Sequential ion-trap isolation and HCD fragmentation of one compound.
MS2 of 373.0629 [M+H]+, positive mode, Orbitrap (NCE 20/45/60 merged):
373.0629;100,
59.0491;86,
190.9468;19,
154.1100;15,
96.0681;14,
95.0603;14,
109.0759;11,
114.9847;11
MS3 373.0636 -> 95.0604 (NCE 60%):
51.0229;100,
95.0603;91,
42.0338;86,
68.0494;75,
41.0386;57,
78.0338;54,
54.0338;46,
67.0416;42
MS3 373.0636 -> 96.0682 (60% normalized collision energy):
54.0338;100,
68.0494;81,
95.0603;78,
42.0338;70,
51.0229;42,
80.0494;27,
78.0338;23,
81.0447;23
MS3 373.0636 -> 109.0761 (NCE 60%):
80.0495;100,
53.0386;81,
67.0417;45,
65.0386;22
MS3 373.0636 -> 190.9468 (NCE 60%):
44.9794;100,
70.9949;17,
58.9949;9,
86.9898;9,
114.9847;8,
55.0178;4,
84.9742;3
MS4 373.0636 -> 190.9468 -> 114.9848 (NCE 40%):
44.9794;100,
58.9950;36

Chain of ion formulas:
C13H17N4O5S2+ -(C8H14N4O)-> C5H3O4S2+
MolecularFormula:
C13H16N4O5S2
Identify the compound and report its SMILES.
COCCn1nnc2c1CCN(S(=O)(=O)c1cc(C(=O)O)cs1)C2
